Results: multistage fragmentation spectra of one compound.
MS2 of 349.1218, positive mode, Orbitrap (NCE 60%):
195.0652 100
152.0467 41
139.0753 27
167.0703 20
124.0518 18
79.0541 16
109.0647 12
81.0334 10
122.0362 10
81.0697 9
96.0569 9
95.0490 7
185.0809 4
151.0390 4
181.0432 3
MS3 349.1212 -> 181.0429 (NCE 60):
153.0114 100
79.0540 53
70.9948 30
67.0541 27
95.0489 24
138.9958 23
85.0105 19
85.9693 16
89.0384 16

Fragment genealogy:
C17H21N2O4S+ -(C9H12O3)-> C8H9N2OS+
- What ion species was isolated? [M+H]+
- Determine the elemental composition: C17H20N2O4S
- Any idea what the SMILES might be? COc1cc(C(=O)Nc2nc3c(s2)CCCC3)cc(OC)c1OC
